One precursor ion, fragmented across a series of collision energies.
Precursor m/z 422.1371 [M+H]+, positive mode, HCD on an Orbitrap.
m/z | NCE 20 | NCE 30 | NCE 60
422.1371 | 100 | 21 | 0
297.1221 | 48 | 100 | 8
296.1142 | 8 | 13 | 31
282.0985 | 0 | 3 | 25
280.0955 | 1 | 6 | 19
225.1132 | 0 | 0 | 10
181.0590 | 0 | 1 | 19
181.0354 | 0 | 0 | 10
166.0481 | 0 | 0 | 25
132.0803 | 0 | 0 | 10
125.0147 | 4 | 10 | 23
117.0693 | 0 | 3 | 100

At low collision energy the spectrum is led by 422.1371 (C22H21ClN5O2+); at high energy, 117.0693 (C9H9+) takes over.
Anyone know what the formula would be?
C22H20ClN5O2
Annotation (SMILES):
Cn1c(=O)[nH]c(=O)c2c1nc(N1CCc3ccccc3C1)n2Cc1ccccc1Cl
